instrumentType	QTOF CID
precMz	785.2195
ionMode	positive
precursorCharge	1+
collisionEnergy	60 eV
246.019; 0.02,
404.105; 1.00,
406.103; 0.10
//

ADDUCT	[2M+Na]+
FORMULA	C20H19N3O3S
GROUPS	amide, benzene ring, thiophene
SMILES	Cc1oc(-c2cccs2)nc1CC(=O)N1Cc2ccccc2CC1C(N)=O
